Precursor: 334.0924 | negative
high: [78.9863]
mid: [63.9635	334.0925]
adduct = [M-H]-
neutral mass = 335.0991
formula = C17H18FNO3S
smiles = c1(CS(C)(=O)=O)ccc(NC(=O)c2cccc(C)c2C)cc1F
instrument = Bruker timsTOF Pro 2
collision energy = stepped 20/40/60 eV
ccs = 183.8
